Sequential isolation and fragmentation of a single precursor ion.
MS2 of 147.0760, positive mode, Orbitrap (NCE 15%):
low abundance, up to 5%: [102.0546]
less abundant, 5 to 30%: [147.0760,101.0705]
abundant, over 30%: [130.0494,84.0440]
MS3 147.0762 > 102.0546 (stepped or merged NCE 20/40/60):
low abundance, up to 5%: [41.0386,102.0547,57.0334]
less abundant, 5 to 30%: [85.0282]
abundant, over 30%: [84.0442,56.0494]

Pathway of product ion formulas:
C5H11N2O3+ -(CH3NO)-> C4H8NO2+
Precursor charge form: [M+H]+
Empirical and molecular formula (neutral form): C5H10N2O3
Compound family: Carboxylic acids and derivatives / Amino acids, peptides, and analogues
Name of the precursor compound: glutamine
Please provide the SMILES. NC(=O)CCC(N)C(=O)O
Found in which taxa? Caenorhabditis elegans, Homo sapiens, Solanum lycopersicum and 8 more
